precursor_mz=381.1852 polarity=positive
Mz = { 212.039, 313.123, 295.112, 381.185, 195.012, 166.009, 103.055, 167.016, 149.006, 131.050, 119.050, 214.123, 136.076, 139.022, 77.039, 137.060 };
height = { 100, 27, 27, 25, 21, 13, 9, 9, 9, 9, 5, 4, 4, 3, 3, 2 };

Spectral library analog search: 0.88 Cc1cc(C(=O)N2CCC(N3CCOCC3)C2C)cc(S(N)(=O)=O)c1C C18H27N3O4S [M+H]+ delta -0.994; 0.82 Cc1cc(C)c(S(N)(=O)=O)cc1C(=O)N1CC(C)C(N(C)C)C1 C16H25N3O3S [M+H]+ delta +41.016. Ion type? [M+H]+. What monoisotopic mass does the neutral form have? 380.1770. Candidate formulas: C14H23F3N6O3 (-1.2 ppm), C21H30Cl2N2 (-1.8 ppm), C19H28N2O4S (+2.5 ppm); 78 CHNOPSFCl formulas within 10 ppm. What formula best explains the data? C19H28N2O4S. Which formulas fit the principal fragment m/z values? 313.123 C14H21N2O4S+, 295.112 C14H19N2O3S+, 212.039 C9H10NO3S+, 195.012 C9H7O3S+, 166.009 C8H6O2S+. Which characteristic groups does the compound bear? amide, sulfonamide, benzene ring, piperidine. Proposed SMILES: C1(OC2CCCC2)CCN(C(=O)c2cc(C)c(C)c(S(N)(=O)=O)c2)CC1. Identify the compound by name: 5-[4-(cyclopentyloxy)piperidine-1-carbonyl]-2,3-dimethylbenzene-1-sulfonamide. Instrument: Bruker timsTOF Pro 2. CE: 20/40/60 eV combined. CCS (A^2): 200.5.
